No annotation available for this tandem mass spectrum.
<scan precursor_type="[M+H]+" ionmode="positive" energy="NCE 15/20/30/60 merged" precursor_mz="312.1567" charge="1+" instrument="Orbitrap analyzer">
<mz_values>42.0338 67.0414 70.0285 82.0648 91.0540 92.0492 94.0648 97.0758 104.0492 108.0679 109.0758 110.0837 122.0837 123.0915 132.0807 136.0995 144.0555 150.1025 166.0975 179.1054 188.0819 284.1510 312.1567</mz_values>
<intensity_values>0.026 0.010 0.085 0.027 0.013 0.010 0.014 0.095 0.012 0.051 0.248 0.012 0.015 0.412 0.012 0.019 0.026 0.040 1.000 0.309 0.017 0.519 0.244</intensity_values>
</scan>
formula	C15H17N7O
groups	amide, benzene ring, pyrazole
smiles	Cc1cc(C)n(CCNC(=O)c2nnn(-c3ccccc3)n2)n1
